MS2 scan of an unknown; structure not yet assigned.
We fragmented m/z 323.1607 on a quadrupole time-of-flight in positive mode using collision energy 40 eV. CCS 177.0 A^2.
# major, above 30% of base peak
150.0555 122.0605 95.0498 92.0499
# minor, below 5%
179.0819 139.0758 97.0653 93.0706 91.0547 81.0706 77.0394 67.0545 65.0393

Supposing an [M+H]+ ion, M works out to 323.1607 - 1.0073 = 322.1534 Da.
Elemental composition C16H22N2O5 (+1.7 ppm, RDBE 7), picked from 37 formulas within 10 ppm.
Formulas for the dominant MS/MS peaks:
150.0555 C8H8NO2+, loss of C8H15NO3
122.0605 C7H8NO+, loss of C9H15NO4
97.0653 C6H9O+, loss of C10H14N2O4
95.0498 C6H7O+, loss of C10H16N2O4
92.0499 C6H6N+, loss of C10H17NO5
All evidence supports C16H22N2O5 with the connectivity COc1cc(C)cnc1C(=O)NCC(C(=O)O)C1CCOCC1.
